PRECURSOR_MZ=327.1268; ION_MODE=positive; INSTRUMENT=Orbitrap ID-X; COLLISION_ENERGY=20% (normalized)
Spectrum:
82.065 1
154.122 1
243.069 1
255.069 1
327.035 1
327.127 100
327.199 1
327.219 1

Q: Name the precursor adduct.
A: [M+H]+
Q: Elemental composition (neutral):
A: C16H20ClFN2O2
Q: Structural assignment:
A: N1(C2CCOCC2)CCC(NC(=O)c2ccc(F)cc2Cl)C1
